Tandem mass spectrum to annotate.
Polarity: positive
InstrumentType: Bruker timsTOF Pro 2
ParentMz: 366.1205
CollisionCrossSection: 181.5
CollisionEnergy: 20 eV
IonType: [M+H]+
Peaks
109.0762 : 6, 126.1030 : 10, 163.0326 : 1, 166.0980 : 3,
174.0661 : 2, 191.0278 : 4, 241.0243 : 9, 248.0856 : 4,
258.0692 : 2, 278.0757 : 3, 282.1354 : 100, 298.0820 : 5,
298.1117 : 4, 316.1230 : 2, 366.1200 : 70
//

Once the [M+H]+ adduct is accounted for, M = 366.1205 - 1.0073 = 365.1132 Da.
Of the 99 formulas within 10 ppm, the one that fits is C16H17F2N5OS (+2.8 ppm, RDBE 10).
So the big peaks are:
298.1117 C15H16N5S+, loss of CH2F2O
298.0820 C13H14F2N3OS+, loss of C3H4N2
282.1354 C15H16N5O+, loss of CH2F2S
248.0856 C12H14N3OS+, loss of C4H4F2N2
241.0243 C10H7F2N2OS+, loss of C6H11N3
191.0278 C9H7N2OS+, loss of C7H11F2N3
126.1030 C6H12N3+, loss of C10H6F2N2OS
109.0762 C6H9N2+, loss of C10H9F2N3OS
Pieces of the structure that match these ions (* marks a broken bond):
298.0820 *CC(C)NC(=O)Cn1c(SC(F)F)nc2ccccc21
282.1354 *c1nc2ccccc2n1CC(=O)NC(C)Cn1cccn1
248.0856 *CC(C)NC(=O)Cn1c(S*)nc2ccccc21
241.0243 *C(=O)Cn1c(SC(F)F)nc2ccccc21
It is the C16H17F2N5OS compound drawn as C(=O)(Cn1c(SC(F)F)nc2ccccc21)NC(C)Cn1cccn1.
